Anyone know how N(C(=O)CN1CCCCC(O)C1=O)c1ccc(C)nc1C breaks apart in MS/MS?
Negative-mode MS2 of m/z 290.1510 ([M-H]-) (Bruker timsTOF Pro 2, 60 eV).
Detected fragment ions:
strong (>30%): 121.0778 [C7H9N2-]
medium (5-30%): 161.0718 [C9H9N2O-]
weak (<5%): 100.0766 [C5H10NO-] 131.0622 [C8H7N2-] 146.0495 [C8H6N2O-] 147.0562 [C8H7N2O-]
CCS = 173.8
